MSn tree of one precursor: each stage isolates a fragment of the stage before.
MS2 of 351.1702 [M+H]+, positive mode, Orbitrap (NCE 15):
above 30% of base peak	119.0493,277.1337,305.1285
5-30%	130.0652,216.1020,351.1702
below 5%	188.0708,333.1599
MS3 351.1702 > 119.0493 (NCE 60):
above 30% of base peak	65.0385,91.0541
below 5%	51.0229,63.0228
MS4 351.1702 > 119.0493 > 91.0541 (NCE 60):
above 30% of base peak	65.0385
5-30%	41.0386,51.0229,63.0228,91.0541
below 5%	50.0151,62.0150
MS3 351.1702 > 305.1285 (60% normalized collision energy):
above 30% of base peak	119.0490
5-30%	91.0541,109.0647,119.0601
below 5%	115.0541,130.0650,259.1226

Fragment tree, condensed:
C21H23N2O3+ -(C13H16N2O2)-> C8H7O+ -(CO)-> C7H7+
C21H23N2O3+ -(C2H6O)-> C19H17N2O2+
Empirical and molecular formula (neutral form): C21H22N2O3
Likely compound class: Benzoic acids and derivatives
Any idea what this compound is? ethyl 3-indol-3-yl-2-[(4-methylphenyl)carbonylamino]propanoate
Best-matching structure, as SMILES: N(C(=O)c1ccc(C)cc1)C(Cc1c[nH]c2ccccc12)C(=O)OCC
